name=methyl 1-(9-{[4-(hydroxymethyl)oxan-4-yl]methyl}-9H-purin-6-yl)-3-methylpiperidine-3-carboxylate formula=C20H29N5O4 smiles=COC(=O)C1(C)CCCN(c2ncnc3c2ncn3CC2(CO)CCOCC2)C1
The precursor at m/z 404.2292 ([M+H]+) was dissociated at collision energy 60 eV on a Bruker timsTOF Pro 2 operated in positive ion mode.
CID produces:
strong (>30%): 188.0941 [C9H10N5+] 216.1251 [C11H14N5+]
medium (5-30%): 148.0630 [C6H6N5+] 276.1465 [C13H18N5O2+] 344.2094 [C18H26N5O2+]
weak (<5%): 81.0703 [C6H9+] 136.0633 [C5H6N5+] 174.0796 316.1778 [C16H22N5O2+]
Ion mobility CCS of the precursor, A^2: 199.3
